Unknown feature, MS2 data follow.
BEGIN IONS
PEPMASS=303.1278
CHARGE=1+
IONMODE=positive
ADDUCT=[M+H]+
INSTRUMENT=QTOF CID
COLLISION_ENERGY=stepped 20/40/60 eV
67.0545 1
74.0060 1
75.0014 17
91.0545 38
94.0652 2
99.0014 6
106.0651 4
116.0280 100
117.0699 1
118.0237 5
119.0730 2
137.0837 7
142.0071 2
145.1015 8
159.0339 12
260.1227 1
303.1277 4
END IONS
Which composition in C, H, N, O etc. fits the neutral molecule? C15H18N4OS. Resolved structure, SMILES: Cc1nnc(NC(=O)NC(Cc2ccccc2)C2CC2)s1.
